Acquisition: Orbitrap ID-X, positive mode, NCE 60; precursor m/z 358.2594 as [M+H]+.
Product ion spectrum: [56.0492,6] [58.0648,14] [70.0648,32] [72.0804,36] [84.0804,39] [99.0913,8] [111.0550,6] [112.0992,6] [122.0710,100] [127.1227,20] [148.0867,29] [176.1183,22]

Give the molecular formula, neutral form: C20H31N5O. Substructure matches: tertiary amine; aniline nitrogen; piperidine; piperazine; alkyne. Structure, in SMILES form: CCN1CCN(CC#CCOC2CCN(c3cncc(C)n3)CC2)CC1.
